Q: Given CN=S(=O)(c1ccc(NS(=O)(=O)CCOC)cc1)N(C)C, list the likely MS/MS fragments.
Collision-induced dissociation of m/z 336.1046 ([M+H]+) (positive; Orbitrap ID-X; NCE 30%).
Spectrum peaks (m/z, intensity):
243.080 ... 100
59.049 ... 16 <C3H7O+>
211.053 ... 10
121.076 ... 10
123.011 ... 10 <C3H7O3S+>
291.047 ... 6 <C10H15N2O4S2+>
168.035 ... 5 <C7H8N2OS+>
147.091 ... 4
120.068 ... 4
336.105 ... 3 <C12H22N3O4S2+>
213.093 ... 2 <C9H15N3OS+>
